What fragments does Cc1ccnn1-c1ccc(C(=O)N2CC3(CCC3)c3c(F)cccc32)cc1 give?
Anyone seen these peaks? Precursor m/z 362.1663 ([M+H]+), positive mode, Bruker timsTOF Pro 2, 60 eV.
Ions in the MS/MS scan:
(77.039 6) | (89.039 18) | (90.036 13) | (103.055 14) = C8H7+ | (116.050 100) = C8H6N+ | (117.049 24) | (127.055 6) = C10H7+ | (129.045 3) | (130.066 49) | (131.063 9) | (140.050 3) = C10H6N+ | (142.053 19) | (144.044 3) = C9H6NO+ | (148.056 10) = C9H7FN+ | (155.061 20) = C10H7N2+ | (156.069 23) = C10H8N2+ | (157.076 87) = C10H9N2+ | (185.072 91) = C11H9N2O+
CCS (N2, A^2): 191.0
